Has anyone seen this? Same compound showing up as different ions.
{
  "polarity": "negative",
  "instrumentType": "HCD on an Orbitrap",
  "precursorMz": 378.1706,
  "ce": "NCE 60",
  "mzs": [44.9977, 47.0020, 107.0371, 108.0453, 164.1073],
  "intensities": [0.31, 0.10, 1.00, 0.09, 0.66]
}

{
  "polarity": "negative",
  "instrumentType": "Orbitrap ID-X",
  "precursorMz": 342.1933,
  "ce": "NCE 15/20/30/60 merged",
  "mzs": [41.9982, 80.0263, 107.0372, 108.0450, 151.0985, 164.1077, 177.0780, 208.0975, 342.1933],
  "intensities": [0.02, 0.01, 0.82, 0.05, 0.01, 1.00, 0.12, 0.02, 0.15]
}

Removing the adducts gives 343.2012 from 378.1706 as [M+Cl]-, 343.2006 from 342.1933 as [M-H]-.
Question: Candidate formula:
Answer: C18H25N5O2
Question: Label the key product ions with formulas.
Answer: from the [M+Cl]- precursor, 164.1073 C10H14NO-; 108.0453 C6H6NO-
Question: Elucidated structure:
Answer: Cc1nc2n(n1)CC(NC(=O)Nc1cccc(OCC(C)C)c1)CC2
